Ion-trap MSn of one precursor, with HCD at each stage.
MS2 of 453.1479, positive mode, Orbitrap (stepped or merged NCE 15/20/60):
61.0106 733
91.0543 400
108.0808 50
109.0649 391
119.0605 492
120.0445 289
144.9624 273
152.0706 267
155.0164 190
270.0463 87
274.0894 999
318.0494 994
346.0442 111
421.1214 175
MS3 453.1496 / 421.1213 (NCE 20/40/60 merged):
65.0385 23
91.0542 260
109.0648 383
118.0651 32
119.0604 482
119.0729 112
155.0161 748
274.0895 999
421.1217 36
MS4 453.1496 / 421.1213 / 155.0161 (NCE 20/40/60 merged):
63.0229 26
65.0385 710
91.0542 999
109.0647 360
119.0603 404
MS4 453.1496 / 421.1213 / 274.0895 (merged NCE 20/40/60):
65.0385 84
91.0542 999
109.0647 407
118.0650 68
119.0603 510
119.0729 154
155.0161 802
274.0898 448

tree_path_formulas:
C24H25N2O5S+, minus CH4O gives C23H21N2O4S+, minus C16H14N2O2 gives C7H7O2S+
C24H25N2O5S+, minus CH4O gives C23H21N2O4S+, minus C8H5NO2 gives C15H16NO2S+
What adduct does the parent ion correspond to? [M+H]+
What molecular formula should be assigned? C24H24N2O5S
Which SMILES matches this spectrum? O=S(=O)(NC(Cc1ccccc1)C(=O)Nc1ccccc1C(=O)OC)c1ccc(C)cc1
